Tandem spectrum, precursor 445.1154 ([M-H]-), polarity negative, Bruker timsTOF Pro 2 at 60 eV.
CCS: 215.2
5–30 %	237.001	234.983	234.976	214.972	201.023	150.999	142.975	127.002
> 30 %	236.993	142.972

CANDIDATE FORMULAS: C23H24ClFN2O2S (-1.0 ppm), C11H18F4N10O3S (+1.5 ppm), C23H21ClF2N2O3 (+4.0 ppm), C21H29ClFO3PS (-4.7 ppm), C28H19N2O2P (+9.6 ppm); 306 CHNOPSFCl formulas within 10 ppm
FORMULA: C23H24ClFN2O2S
FRAGMENTS: 214.972 C12H4ClS-, 127.002 C6H4FS-
SMILES: O=C(NC1CCC(N2CCCC2=O)CC1)c1c(F)cccc1Sc1ccc(Cl)cc1
NAME: 2-[(4-chlorophenyl)sulfanyl]-6-fluoro-N-[4-(2-oxopyrrolidin-1-yl)cyclohexyl]benzamide
